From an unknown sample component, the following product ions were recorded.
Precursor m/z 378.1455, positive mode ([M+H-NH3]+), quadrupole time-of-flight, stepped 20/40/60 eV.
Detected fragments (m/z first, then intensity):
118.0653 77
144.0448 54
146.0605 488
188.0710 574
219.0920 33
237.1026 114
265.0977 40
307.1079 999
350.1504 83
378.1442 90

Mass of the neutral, [M+H-NH3]+ basis: 378.1455 + 16.0193 = 394.1648 Da
The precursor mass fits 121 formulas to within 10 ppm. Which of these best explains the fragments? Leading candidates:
C21H22N4O4 +1.7 ppm, 100%
C17H29F2N2O2PS -2.0 ppm, 89%
C11H20F2N10O4 +2.7 ppm, 100%
Rather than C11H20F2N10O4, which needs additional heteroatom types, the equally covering C21H22N4O4 is selected (+1.7 ppm, RDBE 13).
Working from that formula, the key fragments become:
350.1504 C20H20N3O3+, loss of carbon monoxide (CO)
307.1079 C18H15N2O3+, loss of C3H5NO
265.0977 C16H13N2O2+, loss of C5H7NO2
237.1026 C15H13N2O+, loss of C6H7NO3
219.0920 C15H11N2+, loss of C6H9NO4
188.0710 C11H10NO2+, loss of C10H10N2O2
146.0605 C9H8NO+, loss of C12H12N2O3
144.0448 C9H6NO+, loss of C12H14N2O3
118.0653 C8H8N+, loss of C13H12N2O4
Explained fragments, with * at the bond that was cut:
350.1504 *CN(C)C(=O)c1cccc(NC(=O)c2ccc3c(c2)CCN3C(C)=O)c1
307.1079 *C(=O)c1cccc(NC(=O)c2ccc3c(c2)CCN3C(C)=O)c1
237.1026 *c1cccc(NC(=O)c2ccc3c(c2)CCN3*)c1
188.0710 *C(=O)c1ccc2c(c1)CCN2C(C)=O
Best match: c12cc(C(=O)Nc3cccc(C(=O)N(C)CC(N)=O)c3)ccc1N(C(C)=O)CC2 [C21H22N4O4]
